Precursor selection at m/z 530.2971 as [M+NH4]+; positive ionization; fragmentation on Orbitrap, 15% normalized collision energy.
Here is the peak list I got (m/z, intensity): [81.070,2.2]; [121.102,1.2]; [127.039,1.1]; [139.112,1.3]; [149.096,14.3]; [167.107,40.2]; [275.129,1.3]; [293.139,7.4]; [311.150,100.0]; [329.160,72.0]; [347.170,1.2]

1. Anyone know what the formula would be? C26H40O10
2. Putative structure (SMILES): CC(C)(O)C1CC=C(C(=O)OCC2OC(OC(=O)C3=CCC(C(C)(C)O)CC3)C(O)C(O)C2O)CC1
3. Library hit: Cuniloside B
4. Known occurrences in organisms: Eucalyptus globulus, Eucalyptus polybractea and others
